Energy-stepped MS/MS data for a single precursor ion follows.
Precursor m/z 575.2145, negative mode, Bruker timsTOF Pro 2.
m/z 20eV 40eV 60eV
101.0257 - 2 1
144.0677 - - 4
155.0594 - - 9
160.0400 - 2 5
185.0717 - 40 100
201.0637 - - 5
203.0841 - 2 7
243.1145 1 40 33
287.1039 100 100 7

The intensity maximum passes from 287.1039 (C15H15N2O4-) at low energy to 185.0717 (C11H9N2O-) at high energy.
adduct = [2M-H]-
fragments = 287.1039 C15H15N2O4-; 243.1145 C14H15N2O2-; 185.0717 C11H9N2O-
formula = C15H16N2O4
smiles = O=C(O)CC1COCCN1C(=O)c1cccc2[nH]ccc12
